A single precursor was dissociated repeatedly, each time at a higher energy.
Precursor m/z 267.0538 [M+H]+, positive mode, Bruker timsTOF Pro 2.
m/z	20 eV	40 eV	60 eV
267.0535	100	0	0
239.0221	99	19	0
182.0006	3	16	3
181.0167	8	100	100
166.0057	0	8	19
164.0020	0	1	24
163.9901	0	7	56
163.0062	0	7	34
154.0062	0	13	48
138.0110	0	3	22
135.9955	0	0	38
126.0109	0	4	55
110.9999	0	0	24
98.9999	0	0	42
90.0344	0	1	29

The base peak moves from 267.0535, C12H12ClN2O3+, at the lowest energy to 181.0167, C8H6ClN2O+, at the highest.
Fragmentation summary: 239.0221 C10H8ClN2O3+, 181.0167 C8H6ClN2O+, 163.9901 C8H3ClNO+, 163.0062 C8H4ClN2+. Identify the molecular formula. C12H11ClN2O3. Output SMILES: C(C)OC(=O)Cn1cnc2cc(Cl)ccc2c1=O.
